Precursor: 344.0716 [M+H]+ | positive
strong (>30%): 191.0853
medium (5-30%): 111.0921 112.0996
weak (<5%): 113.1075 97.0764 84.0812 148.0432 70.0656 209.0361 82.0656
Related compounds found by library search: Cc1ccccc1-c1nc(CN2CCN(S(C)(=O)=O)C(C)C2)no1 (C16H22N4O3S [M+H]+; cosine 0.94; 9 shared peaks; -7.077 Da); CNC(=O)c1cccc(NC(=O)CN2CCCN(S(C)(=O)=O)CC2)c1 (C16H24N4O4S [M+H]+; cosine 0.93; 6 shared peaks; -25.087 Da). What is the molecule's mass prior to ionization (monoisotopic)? 343.0636. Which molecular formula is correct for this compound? C11H16F3N3O2S2. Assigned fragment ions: 191.0853 C7H15N2O2S+; 113.1075 C6H13N2+; 112.0996 C6H12N2+; 111.0921 C6H11N2+. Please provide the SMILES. C1CN(S(C)(=O)=O)C(C)CN1Cc1nc(C(F)(F)F)cs1. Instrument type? Bruker timsTOF Pro 2. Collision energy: 40 eV. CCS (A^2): 170.5.
